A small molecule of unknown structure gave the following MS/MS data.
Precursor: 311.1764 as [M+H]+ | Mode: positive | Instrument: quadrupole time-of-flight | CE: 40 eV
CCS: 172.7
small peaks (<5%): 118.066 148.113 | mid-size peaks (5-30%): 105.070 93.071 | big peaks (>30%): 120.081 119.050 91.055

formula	C19H22N2O2
smiles	CN(C)Cc1ccccc1CNC(=O)C1COc2ccccc21
